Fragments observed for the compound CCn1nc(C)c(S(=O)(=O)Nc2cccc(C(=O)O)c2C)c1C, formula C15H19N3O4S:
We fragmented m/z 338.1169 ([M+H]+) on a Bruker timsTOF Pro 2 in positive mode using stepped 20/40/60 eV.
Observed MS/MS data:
338.117 = 100.0 <C15H20N3O4S+>
320.106 = 22.1 <C15H18N3O3S+>
187.054 = 23.6 <C7H11N2O2S+>
151.063 = 9.3 <C8H9NO2+>
150.055 = 7.2 <C8H8NO2+>
134.060 = 7.0 <C8H8NO+>
124.100 = 79.4 <C7H12N2+>
109.077 = 60.2 <C6H9N2+>
108.081 = 5.8 <C7H10N+>
106.065 = 6.3 <C7H8N+>
105.058 = 6.9 <C7H7N+>
96.068 = 7.3 <C5H8N2+>
CCS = 171.1
